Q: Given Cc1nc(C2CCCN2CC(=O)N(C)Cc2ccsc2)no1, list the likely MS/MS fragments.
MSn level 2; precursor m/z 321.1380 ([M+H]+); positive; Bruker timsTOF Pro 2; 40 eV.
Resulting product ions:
>30%: 82.065 [C5H8N+] 97.011 [C5H5S+]
5-30%: 70.065 [C4H8N+] 84.081 [C5H10N+] 124.087 [C6H10N3+] 166.098 [C8H12N3O+] 237.106 [C12H17N2OS+]
<5%: 139.087 [C7H11N2O+]
Collision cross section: 173.8
